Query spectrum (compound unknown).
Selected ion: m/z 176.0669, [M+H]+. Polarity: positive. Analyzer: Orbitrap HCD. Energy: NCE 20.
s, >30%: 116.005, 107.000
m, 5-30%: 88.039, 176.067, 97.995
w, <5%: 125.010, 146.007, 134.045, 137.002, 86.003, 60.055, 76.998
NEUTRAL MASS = 175.0593
PRECURSOR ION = C5H10N3O4+
FORMULA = C5H9N3O4
NAME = Guanidinosuccinic acid
SMILES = NC(N)=NC(CC(=O)O)C(=O)O
